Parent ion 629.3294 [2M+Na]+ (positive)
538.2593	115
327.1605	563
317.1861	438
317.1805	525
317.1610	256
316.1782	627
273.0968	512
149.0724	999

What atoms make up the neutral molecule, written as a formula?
C15H21N5O2
Resolved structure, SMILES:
Cn1cc(C2CCCN2Cc2cc(=O)n(C)c(=O)n2C)cn1
Which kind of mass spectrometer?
Bruker timsTOF Pro 2
Which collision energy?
60 eV
Collision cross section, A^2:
243.1
